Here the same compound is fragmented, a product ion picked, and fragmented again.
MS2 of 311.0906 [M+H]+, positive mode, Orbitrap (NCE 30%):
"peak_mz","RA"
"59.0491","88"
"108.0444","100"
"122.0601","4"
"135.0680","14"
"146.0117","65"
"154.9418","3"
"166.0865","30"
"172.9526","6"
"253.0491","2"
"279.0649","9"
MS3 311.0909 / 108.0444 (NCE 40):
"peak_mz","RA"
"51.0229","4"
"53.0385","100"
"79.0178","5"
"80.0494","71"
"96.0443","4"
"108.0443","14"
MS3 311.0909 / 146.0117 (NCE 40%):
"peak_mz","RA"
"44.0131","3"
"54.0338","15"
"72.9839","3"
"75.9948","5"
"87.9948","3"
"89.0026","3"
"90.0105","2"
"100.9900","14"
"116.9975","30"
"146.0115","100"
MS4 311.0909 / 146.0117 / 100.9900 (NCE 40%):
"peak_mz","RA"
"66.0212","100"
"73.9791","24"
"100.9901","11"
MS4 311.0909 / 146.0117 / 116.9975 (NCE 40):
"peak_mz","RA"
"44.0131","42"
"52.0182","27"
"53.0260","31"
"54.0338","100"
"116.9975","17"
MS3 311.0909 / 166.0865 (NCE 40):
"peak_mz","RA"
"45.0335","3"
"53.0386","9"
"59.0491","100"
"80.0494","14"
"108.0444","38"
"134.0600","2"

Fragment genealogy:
C13H16ClN4O3+, minus C7H10ClN3O2 gives C6H6NO+
C13H16ClN4O3+, minus C9H11NO2 gives C4H5ClN3O+, minus CH3NO gives C3H2ClN2+
C13H16ClN4O3+, minus C9H11NO2 gives C4H5ClN3O+, minus HN2 gives C4H4ClNO+
C13H16ClN4O3+, minus C4H4ClN3O gives C9H12NO2+
- what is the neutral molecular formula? C13H15ClN4O3
- Proposed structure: Clc1c(NCc2ccc(OCCOC)nc2)cn[nH]c1=O
